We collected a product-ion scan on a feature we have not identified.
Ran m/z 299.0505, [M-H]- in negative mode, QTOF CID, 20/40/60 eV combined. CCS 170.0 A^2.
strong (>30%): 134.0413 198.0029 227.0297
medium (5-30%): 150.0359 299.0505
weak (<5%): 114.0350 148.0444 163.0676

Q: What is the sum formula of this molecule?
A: C12H13FN2O4S
Q: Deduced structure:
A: Cc1cc(F)cc(C#N)c1S(=O)(=O)N(C)C(C)C(=O)O
